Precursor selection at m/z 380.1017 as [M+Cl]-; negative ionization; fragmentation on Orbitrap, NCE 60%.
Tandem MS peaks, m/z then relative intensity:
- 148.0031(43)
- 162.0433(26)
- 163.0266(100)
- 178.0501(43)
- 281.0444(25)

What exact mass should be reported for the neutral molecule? 345.1325
Proposed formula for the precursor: C17H19ClN3O5-
Elemental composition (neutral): C17H19N3O5
Please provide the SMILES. COc1cc(OC)c(OC)cc1C=NNC(=O)c1ccc(=O)n(C)c1
